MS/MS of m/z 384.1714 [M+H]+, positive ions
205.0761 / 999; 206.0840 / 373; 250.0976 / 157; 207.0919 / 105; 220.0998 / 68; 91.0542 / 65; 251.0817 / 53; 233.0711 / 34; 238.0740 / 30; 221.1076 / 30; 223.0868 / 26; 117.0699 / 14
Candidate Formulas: C15H30ClN3O4S (-1.1 ppm), C24H21N3O2 (+1.9 ppm), C15H28Cl2FN5O (-3.6 ppm), C19H22ClN7 (+4.2 ppm), C11H23ClF5N7 (+4.6 ppm); 42 CHNOPSFCl formulas within 5 ppm
Formula: C24H21N3O2
Precursor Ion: C24H22N3O2+
Smiles: O=C(NC(CO)Cc1ccccc1)c1cc(-c2ccccn2)nc2ccccc12
Instrument: Orbitrap ID-X
Collision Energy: 60% (normalized)
